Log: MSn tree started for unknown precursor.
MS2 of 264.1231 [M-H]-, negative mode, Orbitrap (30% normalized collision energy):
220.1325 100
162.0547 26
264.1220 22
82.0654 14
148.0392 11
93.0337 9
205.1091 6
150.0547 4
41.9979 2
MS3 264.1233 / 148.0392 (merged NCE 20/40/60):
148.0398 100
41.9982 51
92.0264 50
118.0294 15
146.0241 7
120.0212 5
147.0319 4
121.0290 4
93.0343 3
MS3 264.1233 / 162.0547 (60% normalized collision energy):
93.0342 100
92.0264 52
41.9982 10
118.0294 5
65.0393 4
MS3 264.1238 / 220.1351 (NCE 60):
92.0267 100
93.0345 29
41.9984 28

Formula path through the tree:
C14H18NO4-, minus CO2 gives C13H18NO2-
Formula	C14H19NO4
Smiles	c1cc(C(=O)NC(CC(C)C)C(=O)O)ccc1OC
Name	(2R)-2-[(4-methoxyphenyl)formamido]-4-methylpentanoic acid
